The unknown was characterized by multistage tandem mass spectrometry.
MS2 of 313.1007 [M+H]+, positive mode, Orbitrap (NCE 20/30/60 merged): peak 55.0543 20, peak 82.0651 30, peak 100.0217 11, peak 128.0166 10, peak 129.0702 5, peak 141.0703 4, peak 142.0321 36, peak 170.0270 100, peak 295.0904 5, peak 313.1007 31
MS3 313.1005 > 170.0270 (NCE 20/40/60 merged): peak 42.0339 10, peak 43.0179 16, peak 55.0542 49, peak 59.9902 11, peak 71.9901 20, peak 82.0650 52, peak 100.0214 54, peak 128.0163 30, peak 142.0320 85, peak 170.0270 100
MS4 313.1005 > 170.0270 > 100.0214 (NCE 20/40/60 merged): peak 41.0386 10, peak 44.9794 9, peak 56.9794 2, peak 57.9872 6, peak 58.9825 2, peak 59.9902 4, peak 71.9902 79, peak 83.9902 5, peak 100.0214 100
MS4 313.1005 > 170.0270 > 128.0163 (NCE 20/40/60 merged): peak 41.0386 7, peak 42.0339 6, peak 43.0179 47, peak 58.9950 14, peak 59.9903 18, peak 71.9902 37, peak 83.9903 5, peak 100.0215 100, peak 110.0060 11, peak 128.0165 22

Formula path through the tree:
C17H17N2O2S+ -(C10H9N)-> C7H8NO2S+ -(C3H2O2)-> C4H6NS+
C17H17N2O2S+ -(C10H9N)-> C7H8NO2S+ -(C2H2O)-> C5H6NOS+
formula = C17H16N2O2S
smiles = Cc1nc(SCC(=O)Nc2cccc3ccccc23)oc1C
